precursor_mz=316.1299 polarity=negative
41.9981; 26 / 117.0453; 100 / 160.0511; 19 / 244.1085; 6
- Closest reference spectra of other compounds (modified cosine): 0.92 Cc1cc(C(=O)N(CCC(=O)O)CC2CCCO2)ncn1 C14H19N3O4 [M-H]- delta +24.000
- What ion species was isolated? [M-H]-
- What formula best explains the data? C16H19N3O4
- Groups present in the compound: carboxylic acid; amide; benzene ring; pyrazole
- Elucidated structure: O=C(O)CCN(CC1CCCO1)C(=O)c1ccc2[nH]ncc2c1
- Which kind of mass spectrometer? Orbitrap ID-X
- Energy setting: 60% (normalized)
